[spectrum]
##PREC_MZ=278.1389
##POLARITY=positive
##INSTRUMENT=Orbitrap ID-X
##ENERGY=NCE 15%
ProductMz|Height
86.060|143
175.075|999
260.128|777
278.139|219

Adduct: [M+H]+
Neutral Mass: 277.1314
Formula: C15H19NO4
Fragments: 260.128 C15H18NO3+, 175.075 C11H11O2+, 86.060 C4H8NO+
Neutral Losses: H2O (water) to 260.128
Smiles: CC(CNC(=O)c1cccc(C2CCOC2)c1)C(=O)O
